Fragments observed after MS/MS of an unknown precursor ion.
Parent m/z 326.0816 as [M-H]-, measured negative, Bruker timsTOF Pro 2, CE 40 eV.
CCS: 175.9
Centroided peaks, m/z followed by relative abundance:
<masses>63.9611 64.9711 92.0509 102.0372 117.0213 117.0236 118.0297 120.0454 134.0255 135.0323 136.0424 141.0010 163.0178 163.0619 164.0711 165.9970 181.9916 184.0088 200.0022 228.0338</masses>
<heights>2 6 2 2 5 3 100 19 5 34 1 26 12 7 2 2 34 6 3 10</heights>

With [M-H]- as the ion type, we get M = 326.0816 + 1.0073 = 327.0889.
My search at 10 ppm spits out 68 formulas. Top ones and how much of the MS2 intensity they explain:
C13H17N3O5S 0.0 ppm, 100%
C16H14ClN5O +0.6 ppm, 87%
C15H14N5O2P +1.1 ppm, 88%
C13H15ClFN5O2 -2.9 ppm, 88%
With C13H17N3O5S, the peak at m/z 141.0010 becomes C6H5O2S-; with C15H14N5O2P it stays unassigned.
Top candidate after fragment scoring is C13H17N3O5S at 0.0 ppm with RDBE 7.
Annotated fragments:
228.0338 C9H10NO4S-, loss of C4H6N2O
181.9916 C7H4NO3S-, loss of C6H12N2O2
163.0178 C4H7N2O3S-, loss of C9H9NO2
141.0010 C6H5O2S-, loss of C7H11N3O3
135.0323 C7H5NO2-, loss of C6H11N2O3S
120.0454 C7H6NO-, loss of C6H10N2O4S
118.0297 C7H4NO-, loss of C6H12N2O4S
Annotated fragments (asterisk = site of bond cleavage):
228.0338 *S(=O)(=O)c1cccc(C(=O)NOCC)c1
181.9916 *NC(=O)c1cccc(S(*)(=O)=O)c1
163.0178 *S(=O)(=O)N1CCNC(=O)C1
141.0010 *c1cccc(S(*)(=O)=O)c1
ID: CCONC(=O)c1cccc(S(=O)(=O)N2CCNC(=O)C2)c1  FORMULA: C13H17N3O5S
